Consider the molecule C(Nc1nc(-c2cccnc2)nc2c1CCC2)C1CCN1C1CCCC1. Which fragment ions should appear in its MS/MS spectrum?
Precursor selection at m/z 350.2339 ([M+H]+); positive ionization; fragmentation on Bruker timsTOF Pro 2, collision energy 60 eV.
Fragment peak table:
MODERATE: 69.0699	70.0654	98.0965	196.0877	213.1131	237.1149
INTENSE: 211.0986	253.1457
